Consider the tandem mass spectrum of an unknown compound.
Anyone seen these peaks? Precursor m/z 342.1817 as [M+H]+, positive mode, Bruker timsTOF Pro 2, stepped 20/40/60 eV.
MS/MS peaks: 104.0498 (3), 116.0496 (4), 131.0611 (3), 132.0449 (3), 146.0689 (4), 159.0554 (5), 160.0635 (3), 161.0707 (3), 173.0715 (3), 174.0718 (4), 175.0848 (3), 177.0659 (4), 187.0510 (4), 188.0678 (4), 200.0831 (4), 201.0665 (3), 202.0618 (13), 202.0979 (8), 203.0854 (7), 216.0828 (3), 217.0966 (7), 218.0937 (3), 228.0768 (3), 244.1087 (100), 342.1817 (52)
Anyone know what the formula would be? C19H23N3O3
Deduced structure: Cc1noc2nc(C3CC3)cc(C(=O)N3CCOC4CCCCC43)c12
